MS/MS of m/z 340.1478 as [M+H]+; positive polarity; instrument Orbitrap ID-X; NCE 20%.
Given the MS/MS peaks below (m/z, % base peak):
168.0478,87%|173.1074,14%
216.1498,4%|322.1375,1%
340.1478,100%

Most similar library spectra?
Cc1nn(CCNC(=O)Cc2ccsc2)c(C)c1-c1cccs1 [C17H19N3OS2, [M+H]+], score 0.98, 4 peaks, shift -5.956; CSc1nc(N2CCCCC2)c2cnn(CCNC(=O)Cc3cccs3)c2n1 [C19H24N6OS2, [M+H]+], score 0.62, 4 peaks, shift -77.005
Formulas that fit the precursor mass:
C19H21N3OS (0.0 ppm), C13H20F3N3O4 (-0.2 ppm), C8H21ClF3N7O2 (+2.3 ppm); 25 CHNOPSFCl formulas within 5 ppm
What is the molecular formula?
C19H21N3OS
Q: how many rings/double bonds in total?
11
Which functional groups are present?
amide, benzene ring, thiophene, pyrazole
Structure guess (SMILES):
Cc1nn(CCNC(=O)Cc2cccs2)c(C)c1-c1ccccc1
